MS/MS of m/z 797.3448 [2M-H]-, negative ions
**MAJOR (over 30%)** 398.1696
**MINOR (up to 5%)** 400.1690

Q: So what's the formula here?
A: C22H23F2N3O2
Q: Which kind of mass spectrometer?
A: Bruker timsTOF Pro 2
Q: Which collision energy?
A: 40 eV
Q: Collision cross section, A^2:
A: 284.6
